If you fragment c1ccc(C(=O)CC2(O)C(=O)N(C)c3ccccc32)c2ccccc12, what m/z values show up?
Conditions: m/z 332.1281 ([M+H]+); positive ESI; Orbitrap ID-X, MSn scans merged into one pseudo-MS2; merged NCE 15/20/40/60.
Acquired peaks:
30-100%: 127.0541 [C10H7+]	145.0647 [C10H9O+]	155.0492 [C11H7O+]. 5-30%: 51.0229	75.0228 [C6H3+]	77.0385 [C6H5+]	91.0541 [C7H7+]	95.0490	115.0541	117.0697	126.0463 [C10H6+]. 0-5%: 103.0541 [C8H7+]	119.0490 [C8H7O+].
